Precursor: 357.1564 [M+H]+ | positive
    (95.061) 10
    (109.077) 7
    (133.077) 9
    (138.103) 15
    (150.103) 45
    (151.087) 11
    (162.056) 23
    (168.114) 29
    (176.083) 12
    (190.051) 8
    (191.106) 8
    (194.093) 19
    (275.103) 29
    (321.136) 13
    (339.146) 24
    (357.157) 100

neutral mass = 356.1485
formula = C18H20N4O4
rdbe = 11
smiles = COc1ccc2onc(CC(=O)NC3CCOC3c3ccnn3C)c2c1
instrument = Bruker timsTOF Pro 2
collision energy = stepped 20/40/60 eV
ccs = 185.7
